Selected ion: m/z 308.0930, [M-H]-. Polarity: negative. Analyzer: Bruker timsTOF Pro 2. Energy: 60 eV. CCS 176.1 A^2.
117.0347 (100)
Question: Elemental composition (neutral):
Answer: C18H15NO4
Question: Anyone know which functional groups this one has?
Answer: carboxylic acid, amide, benzene ring, furan
Question: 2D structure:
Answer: O=C(O)c1ccc(CCNC(=O)c2coc3ccccc23)cc1
